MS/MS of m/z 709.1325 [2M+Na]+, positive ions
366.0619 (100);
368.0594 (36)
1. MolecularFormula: C17H14ClN3O3
2. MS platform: Bruker timsTOF Pro 2
3. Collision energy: stepped 20/40/60 eV
4. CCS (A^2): 240.3
